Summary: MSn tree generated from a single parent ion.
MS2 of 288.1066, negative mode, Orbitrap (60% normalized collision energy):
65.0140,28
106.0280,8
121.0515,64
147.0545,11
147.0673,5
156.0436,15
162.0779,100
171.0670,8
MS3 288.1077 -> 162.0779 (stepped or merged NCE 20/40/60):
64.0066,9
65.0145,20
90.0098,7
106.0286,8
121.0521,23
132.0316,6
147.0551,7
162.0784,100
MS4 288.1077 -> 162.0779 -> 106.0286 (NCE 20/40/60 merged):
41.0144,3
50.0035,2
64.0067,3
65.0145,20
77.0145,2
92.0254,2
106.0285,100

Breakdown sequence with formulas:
C11H13F3N5O- -(C4H5F3O)-> C7H8N5-
Adduct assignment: [M-H]-
What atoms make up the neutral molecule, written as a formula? C11H14F3N5O
What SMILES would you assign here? Cc1nc(NC(CO)CC(F)(F)F)c2cnn(C)c2n1
